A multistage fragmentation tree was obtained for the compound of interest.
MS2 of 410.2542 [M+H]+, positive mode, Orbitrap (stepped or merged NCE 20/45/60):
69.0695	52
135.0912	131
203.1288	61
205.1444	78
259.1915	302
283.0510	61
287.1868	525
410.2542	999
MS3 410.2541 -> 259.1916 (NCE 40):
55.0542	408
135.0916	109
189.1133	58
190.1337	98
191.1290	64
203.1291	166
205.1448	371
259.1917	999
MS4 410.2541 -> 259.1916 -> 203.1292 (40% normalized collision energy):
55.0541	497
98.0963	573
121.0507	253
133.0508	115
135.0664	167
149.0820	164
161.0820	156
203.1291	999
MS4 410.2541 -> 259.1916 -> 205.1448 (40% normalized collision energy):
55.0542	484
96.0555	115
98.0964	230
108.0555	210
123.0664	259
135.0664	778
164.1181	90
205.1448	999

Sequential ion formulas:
C23H32N5O2+ -(C8H9NO2)-> C15H23N4+ -(C4H8)-> C11H15N4+
C23H32N5O2+ -(C8H9NO2)-> C15H23N4+ -(C4H6)-> C11H17N4+
Q: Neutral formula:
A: C23H31N5O2
Q: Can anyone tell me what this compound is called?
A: 1-[2-(AZEPAN-1-YL)PYRIMIDIN-5-YL]-N-(2-METHOXYPHENYL)PIPERIDINE-4-CARBOXAMIDE
Q: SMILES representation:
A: COc1ccccc1NC(=O)C1CCN(c2cnc(N3CCCCCC3)nc2)CC1
